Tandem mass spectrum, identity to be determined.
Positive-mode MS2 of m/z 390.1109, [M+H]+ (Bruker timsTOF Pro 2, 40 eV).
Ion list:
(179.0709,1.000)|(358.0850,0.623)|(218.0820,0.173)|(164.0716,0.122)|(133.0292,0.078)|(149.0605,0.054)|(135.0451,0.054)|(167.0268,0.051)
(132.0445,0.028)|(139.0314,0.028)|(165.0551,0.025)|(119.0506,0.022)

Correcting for [M+H]+, the parent compound comes out at 390.1109 - 1.0073 = 389.1036 Da.
Against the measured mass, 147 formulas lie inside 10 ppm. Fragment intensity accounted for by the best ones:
C19H12FN7O2 -0.1 ppm, 100%
C11H13F6N7O2 +0.3 ppm, 100%
C15H17F2N3O7 +0.4 ppm, 100%
C20H16N5O2P -1.4 ppm, 100%
C20H20ClNO5 +1.6 ppm, 100%
C20H20ClNO5 and C19H12FN7O2 explain the fragments about equally well. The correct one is C20H20ClNO5 (+1.6 ppm, RDBE 11).
Explaining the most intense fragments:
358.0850 C19H17ClNO4+, loss of methanol (CH4O)
218.0820 C12H12NO3+, loss of C8H9ClO2
179.0709 C10H11O3+, loss of C10H10ClNO2
167.0268 C9H8ClO+, loss of C11H13NO4
164.0716 C9H10NO2+, loss of C11H11ClO3
149.0605 C9H9O2+, loss of C11H12ClNO3
135.0451 C8H7O2+, loss of C12H14ClNO3; methylenedioxybenzyl or methoxybenzoyl
133.0292 C8H5O2+, loss of C12H16ClNO3
Assigned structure COC(=O)c1cc(CNC(=O)C2COc3ccc(Cl)cc3C2)ccc1OC; molecular formula C20H20ClNO5.
